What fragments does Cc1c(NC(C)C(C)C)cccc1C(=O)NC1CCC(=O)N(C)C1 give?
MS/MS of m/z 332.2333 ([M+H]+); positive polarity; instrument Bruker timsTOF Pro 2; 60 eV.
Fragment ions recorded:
77.0386 37% = C6H5+
79.0542 49%
91.0542 12% = C7H7+
93.0574 4% = C6H7N+
105.0703 9%
106.0655 100% = C7H8N+
108.0811 6% = C7H10N+
118.0656 22% = C8H8N+
120.0810 5% = C8H10N+
132.0809 14% = C9H10N+
133.0887 12% = C9H11N+
134.0607 14% = C8H8NO+
134.0962 10% = C9H12N+
146.0963 19% = C10H12N+
160.1123 15% = C11H14N+
161.1190 7% = C11H15N+
CCS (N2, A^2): 192.4
